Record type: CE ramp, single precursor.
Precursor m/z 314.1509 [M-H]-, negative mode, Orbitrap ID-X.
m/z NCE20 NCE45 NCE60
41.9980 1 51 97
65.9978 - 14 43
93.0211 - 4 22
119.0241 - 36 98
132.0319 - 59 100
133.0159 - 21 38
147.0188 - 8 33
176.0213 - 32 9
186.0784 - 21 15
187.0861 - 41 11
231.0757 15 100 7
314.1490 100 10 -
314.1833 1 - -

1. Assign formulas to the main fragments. 231.0757 C12H11N2O3-, 147.0188 C7H3N2O2-, 133.0159 C7H3NO2-, 132.0319 C7H4N2O-, 119.0241 C6H3N2O-, 93.0211 C5H3NO-, 65.9978 C3NO-, 41.9980 CNO-
2. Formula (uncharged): C17H21N3O3
3. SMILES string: c1cc(C(=O)Nc2cc(C(C)(C)C)no2)cc(OCC2CC2)n1
